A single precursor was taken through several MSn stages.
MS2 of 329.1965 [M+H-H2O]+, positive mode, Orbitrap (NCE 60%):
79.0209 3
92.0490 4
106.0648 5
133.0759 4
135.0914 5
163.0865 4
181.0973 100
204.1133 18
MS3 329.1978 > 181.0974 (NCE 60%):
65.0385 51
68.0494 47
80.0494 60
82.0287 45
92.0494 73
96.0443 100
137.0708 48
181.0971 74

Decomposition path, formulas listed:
C18H25N4O2+ -(C9H12N2)-> C9H13N2O2+
Which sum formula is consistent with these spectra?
C18H26N4O3
What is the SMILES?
CC(=O)NC1(C(=O)Nc2ccc(N3CCOCC3)cn2)CCCCC1
